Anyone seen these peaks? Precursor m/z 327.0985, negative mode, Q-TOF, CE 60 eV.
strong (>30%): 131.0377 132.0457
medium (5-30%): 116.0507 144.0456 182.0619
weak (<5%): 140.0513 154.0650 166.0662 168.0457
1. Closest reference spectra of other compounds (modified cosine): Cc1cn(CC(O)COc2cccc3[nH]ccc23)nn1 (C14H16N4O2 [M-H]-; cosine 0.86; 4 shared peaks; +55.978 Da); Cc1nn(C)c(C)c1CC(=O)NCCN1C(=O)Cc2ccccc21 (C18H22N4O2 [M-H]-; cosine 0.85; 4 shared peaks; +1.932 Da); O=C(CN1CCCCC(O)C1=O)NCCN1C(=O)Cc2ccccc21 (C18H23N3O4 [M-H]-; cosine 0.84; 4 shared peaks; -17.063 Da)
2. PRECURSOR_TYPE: [M-H]-
3. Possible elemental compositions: C17H16N2O5 (-0.4 ppm), C13H12F4N6 (-0.6 ppm), C14H17FN2O6 (-3.9 ppm), C11H14F2N8S (+8.4 ppm), C13H26ClO3PS (+8.8 ppm); 70 CHNOPSFCl formulas within 10 ppm
4. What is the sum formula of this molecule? C17H16N2O5
5. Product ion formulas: 182.0619 C12H8NO-, 168.0457 C11H6NO-, 144.0456 C9H6NO-, 140.0513 C10H6N-, 132.0457 C8H6NO-, 131.0377 C8H5NO-, 116.0507 C8H6N-
6. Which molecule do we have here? 2-(N-methyl-1-{3-[(2-oxo-2,3-dihydro-1H-indol-1-yl)methyl]furan-2-yl}formamido)acetic acid
7. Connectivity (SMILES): CN(CC(=O)O)C(=O)c1occc1CN1C(=O)Cc2ccccc21
